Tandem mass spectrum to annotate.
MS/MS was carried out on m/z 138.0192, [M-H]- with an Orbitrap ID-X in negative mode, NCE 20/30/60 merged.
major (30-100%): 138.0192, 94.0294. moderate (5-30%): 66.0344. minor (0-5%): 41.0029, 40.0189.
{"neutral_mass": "139.0269", "precursor_ion": "C6H4NO3-", "fragments": "94.0294 C5H4NO-; 66.0344 C4H4N-", "neutral_losses": "CO2 (carbon dioxide) to 94.0294", "formula": "C6H5NO3", "rdbe": "5", "class": "Organoheterocyclic compounds > Pyridines and derivatives > Pyridinecarboxylic acids and derivatives", "np_class": "Amino acids and Peptides > Small peptides", "groups": "carboxylic acid; phenol; pyridine", "smiles": "O=C(O)c1ncccc1O", "name": "3-HYDROXYPICOLINIC ACID", "reported_from": "Streptomyces virginiae, Aloe africana"}
